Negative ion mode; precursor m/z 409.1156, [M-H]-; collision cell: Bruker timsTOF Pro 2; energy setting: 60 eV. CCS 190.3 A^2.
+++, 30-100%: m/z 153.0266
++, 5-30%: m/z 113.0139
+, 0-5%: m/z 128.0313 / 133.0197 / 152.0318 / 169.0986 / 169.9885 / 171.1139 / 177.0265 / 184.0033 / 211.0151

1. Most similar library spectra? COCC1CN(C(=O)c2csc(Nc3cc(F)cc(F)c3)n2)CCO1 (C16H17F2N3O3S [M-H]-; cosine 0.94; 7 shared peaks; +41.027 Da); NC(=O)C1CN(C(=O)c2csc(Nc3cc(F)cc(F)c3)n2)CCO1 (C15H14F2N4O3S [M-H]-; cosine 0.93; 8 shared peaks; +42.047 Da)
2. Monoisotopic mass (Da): 410.1224
3. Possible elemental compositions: C18H20F2N4O3S (+1.1 ppm), C13H24ClN6O5P (-1.4 ppm), C14H24FN4O5PS (+9.7 ppm); 203 CHNOPSFCl formulas within 10 ppm
4. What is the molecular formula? C18H20F2N4O3S
5. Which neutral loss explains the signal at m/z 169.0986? C10H6F2N2OS
6. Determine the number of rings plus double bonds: 10
7. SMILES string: c1sc(Nc2cc(F)cc(F)c2)nc1C(=O)N1CCC(C(=O)NCCO)CC1
